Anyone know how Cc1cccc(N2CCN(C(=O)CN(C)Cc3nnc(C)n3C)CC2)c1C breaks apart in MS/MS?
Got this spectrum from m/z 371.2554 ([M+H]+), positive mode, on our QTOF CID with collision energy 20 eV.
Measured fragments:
    153.1142 / 100
    181.1092 / 71
    371.2560 / 25
    274.1921 / 21
    110.0718 / 5
Ion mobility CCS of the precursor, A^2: 201.8
